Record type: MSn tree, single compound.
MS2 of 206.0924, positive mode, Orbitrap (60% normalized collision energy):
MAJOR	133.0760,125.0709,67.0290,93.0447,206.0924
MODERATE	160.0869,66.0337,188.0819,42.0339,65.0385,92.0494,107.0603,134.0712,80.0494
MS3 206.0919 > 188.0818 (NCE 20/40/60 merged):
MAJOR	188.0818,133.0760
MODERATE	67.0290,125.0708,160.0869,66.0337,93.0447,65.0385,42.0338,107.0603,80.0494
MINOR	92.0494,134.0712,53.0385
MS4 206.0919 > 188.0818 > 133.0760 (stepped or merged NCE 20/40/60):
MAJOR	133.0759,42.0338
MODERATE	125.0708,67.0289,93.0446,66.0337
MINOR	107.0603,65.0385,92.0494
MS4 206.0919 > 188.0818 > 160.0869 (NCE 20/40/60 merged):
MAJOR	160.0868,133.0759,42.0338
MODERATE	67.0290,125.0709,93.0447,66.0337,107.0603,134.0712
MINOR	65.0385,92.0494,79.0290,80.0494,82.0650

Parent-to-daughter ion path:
C10H12N3O2+ -(H2O)-> C10H10N3O+ -(C2HNO)-> C8H9N2+
C10H12N3O2+ -(H2O)-> C10H10N3O+ -(CO)-> C9H10N3+
Question: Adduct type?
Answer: [M+H]+
Question: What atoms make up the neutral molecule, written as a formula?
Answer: C10H11N3O2
Question: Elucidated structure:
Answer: Cc1cc(C)n2nc(C)c(C(=O)O)c2n1
